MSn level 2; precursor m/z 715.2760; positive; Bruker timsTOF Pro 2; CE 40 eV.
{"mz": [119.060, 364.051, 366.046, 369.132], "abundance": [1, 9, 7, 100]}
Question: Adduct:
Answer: [2M+Na]+
Question: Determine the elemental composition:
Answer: C20H18N4O2
Question: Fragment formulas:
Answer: 369.132 C20H18N4NaO2+
Question: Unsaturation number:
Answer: 14
Question: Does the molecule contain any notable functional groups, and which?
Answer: amide; nitrile; benzene ring
Question: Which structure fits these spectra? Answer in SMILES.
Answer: N#CCc1ccc(NC(=O)CCCc2nc(-c3ccccc3)no2)cc1
